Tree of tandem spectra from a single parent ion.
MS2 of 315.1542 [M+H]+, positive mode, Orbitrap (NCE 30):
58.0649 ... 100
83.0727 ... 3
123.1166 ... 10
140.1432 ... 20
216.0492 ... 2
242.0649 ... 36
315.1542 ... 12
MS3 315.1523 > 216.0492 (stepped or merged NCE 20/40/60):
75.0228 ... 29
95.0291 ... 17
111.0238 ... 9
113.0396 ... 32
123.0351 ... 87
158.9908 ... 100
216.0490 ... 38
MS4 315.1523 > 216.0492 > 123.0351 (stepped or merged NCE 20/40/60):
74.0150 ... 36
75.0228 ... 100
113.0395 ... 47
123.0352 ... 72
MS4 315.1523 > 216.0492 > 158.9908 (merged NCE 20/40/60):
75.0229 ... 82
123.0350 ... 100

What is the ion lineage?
C15H24FN2O2S+ -(C6H13N)-> C9H11FNO2S+ -(C6H2F)-> C3H9NO2S+
C15H24FN2O2S+ -(C6H13N)-> C9H11FNO2S+ -(C3H7N)-> C6H4FO2S+
1. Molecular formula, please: C15H23FN2O2S
2. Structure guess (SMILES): CC1(C)CC(NS(=O)(=O)c2ccccc2F)CC(C)(C)N1
